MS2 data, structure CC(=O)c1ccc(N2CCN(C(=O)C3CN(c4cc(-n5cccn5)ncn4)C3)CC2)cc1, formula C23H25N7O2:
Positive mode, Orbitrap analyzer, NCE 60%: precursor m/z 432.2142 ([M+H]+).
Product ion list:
Tall [above 30% of base peak]	174.0773 [C8H8N5+] / 205.1334 [C12H17N2O+]
Medium [5-30%]	55.0177 [C3H3O+] / 70.0649 [C4H8N+] / 163.1228 [C10H15N2+] / 174.0917 [C11H12NO+] / 216.1018 [C13H14NO2+] / 217.1336 [C13H17N2O+]
